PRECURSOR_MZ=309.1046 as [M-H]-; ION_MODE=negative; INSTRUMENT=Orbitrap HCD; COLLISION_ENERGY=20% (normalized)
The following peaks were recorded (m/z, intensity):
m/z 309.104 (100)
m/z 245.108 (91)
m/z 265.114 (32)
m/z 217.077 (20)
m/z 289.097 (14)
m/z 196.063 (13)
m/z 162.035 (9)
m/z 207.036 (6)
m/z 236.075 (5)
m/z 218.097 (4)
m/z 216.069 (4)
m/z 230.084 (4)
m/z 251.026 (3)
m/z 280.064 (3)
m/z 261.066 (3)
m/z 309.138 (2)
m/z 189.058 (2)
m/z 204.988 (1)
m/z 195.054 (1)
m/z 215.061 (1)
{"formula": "C15H16F2N2O3", "smiles": "CCCNc1c(F)cc2c(=O)c(C(=O)O)cn(CC)c2c1F"}
